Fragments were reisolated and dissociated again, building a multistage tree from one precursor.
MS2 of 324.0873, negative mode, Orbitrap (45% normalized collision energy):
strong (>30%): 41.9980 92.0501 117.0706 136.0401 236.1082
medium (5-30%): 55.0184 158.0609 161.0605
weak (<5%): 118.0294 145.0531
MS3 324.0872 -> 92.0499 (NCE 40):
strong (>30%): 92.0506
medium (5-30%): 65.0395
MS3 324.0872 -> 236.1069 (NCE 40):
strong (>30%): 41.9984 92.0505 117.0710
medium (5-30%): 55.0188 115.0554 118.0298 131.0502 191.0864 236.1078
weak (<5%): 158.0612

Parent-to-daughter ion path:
C18H14NO5- -(C12H8O5)-> C6H6N-
C18H14NO5- -(C2O4)-> C16H14NO-
- Adduct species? [M-H]-
- What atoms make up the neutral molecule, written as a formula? C18H15NO5
- Deduced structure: CC1(C(=O)Nc2ccccc2C(=O)O)Cc2ccccc2C(=O)O1
